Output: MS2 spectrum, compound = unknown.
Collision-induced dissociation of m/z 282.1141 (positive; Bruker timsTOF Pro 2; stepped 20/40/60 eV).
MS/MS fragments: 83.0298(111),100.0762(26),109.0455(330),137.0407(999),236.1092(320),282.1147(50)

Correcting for [M+H]+, the parent compound comes out at 282.1141 - 1.0073 = 281.1068 Da.
Taking C14H16FNO4 from the 25 candidates at 10 ppm (+1.7 ppm error, RDBE 7).
Product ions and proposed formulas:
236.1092 C13H15FNO2+, loss of formic acid (or H2O + CO) (CH2O2)
137.0407 C8H6FO+, loss of C6H11NO3
109.0455 C7H6F+, loss of C7H11NO4; fluorobenzyl
Bond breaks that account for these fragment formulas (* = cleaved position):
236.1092 *C1(C)CN(C(=O)c2cc(C)ccc2F)CCO1
137.0407 *C(=O)c1cc(C)ccc1F
109.0455 *c1cc(C)ccc1F
Our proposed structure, Cc1ccc(F)c(C(=O)N2CCOC(C)(C(=O)O)C2)c1, matches the formula C14H16FNO4.
